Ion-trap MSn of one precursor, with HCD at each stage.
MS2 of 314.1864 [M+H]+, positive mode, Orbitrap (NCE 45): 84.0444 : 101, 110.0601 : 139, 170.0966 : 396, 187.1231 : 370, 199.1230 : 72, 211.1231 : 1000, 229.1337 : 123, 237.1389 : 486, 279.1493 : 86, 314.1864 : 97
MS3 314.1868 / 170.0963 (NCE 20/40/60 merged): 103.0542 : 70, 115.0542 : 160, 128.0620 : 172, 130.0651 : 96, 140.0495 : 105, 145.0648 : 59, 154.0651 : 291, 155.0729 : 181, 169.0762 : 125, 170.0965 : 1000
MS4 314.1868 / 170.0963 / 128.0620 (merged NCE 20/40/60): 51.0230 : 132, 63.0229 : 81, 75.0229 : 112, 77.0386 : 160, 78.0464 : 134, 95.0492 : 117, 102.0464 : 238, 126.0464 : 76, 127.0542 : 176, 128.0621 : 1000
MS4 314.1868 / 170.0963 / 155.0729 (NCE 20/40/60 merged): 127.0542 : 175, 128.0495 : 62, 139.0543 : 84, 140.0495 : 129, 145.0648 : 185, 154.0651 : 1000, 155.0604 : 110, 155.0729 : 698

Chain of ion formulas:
C18H24N3O2+, minus C6H12N2O2 gives C12H12N+, minus C2H4N gives C10H8+
C18H24N3O2+, minus C6H12N2O2 gives C12H12N+, minus CH3 gives C11H9N+
Question: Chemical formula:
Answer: C18H23N3O2
Question: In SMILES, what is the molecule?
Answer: Cc1cc(C)c2ccnc(N3CC(O)C(CC(N)=O)C3)c2c1C
